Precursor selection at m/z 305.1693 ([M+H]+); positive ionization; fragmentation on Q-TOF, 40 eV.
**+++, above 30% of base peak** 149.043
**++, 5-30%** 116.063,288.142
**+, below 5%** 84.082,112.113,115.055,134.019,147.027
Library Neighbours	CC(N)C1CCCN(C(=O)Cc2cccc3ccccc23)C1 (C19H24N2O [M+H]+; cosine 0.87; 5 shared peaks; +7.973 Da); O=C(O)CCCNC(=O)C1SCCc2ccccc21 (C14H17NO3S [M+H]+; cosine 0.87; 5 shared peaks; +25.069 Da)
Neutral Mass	304.1609
Candidate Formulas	C14H22F6 (-1.8 ppm), C17H24N2OS (+3.6 ppm), C14H28N2OS2 (-7.5 ppm); 26 CHNOPSFCl formulas within 10 ppm
Formula	C17H24N2OS
Smiles	NCCC1CCCCN1C(=O)C1CCSc2ccccc21
